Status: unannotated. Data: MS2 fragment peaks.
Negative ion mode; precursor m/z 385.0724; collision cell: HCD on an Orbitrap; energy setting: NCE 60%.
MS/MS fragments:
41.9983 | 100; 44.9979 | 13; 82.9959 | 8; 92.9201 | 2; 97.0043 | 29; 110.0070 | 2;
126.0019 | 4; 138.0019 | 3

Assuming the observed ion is [M+HCOO]-, M is 385.0724 - 44.9982 = 340.0742 Da.
58 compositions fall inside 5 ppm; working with C15H12N6O2S (-0.1 ppm; RDBE 13).
Reading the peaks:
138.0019 C6H4NOS-, loss of C10H9N5O3
126.0019 C5H4NOS-, loss of C11H9N5O3
82.9959 C4H3S-, loss of C12H10N6O4
41.9983 CNO-, loss of C15H13N5O3S; cyanate
Structure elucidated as Cn1nnc2ccc(-c3noc(CNC(=O)c4cccs4)n3)cc21; its formula is C15H12N6O2S.
